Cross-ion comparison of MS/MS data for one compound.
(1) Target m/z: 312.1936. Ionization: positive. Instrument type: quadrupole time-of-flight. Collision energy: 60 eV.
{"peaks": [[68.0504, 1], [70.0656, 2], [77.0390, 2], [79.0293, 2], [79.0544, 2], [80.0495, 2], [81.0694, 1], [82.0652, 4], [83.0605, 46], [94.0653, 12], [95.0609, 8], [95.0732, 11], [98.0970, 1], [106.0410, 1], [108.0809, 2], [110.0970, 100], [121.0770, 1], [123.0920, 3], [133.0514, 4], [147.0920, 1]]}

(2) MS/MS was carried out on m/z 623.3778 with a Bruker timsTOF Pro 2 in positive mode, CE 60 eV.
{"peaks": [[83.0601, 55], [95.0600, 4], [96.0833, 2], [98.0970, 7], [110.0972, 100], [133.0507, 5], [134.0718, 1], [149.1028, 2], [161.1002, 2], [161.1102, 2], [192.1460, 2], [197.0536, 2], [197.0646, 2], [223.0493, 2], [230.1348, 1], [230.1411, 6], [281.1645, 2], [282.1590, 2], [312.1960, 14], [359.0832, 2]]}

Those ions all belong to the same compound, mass 311.1863 from 312.1936 as [M+H]+, 311.1853 from 623.3778 as [2M+H]+.
formula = C16H21N7
fragments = from the [M+H]+ precursor, 110.0970 C7H12N+; 95.0732 C6H9N+; 95.0609 C5H7N2+; 94.0653 C6H8N+; 83.0605 C4H7N2+
smiles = n1cc(C2C(CNc3nccnc3C#N)CCCN2C)n(C)c1
